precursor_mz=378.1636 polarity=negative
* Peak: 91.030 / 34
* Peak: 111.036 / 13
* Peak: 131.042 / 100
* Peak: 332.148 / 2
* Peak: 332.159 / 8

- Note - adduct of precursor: [M+HCOO]-
- Formula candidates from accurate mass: C18H21F2N3O (+0.4 ppm), C20H25ClFN (-1.7 ppm), C10H25F2N5O3S (+2.3 ppm), C12H24ClN7O2 (-7.8 ppm), C15H25F2N3OS (-9.7 ppm); 34 CHNOPSFCl formulas within 10 ppm
- Best-fit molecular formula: C18H21F2N3O
- Can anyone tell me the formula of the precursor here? C19H22F2N3O3-
- Major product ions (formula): 131.042 C5H5F2N2-, 111.036 C5H4FN2-, 91.030 C5H3N2-
- What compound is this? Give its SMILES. Cn1ncc(C(=O)NC2CCCC2Cc2ccccc2)c1C(F)F
- MS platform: Bruker timsTOF Pro 2
- CE: 40 eV
- Collision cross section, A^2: 190.5
